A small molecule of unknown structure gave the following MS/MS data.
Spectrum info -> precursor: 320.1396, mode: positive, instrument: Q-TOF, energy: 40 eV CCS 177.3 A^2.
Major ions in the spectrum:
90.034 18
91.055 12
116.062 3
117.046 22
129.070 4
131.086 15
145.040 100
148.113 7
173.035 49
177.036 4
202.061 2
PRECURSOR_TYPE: [M+H]+. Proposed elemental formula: C19H17N3O2. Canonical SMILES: O=C(c1n[nH]c(=O)c2ccccc12)N1CCC(c2ccccc2)C1. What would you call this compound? 4-(3-phenylpyrrolidine-1-carbonyl)-1,2-dihydrophthalazin-1-one.
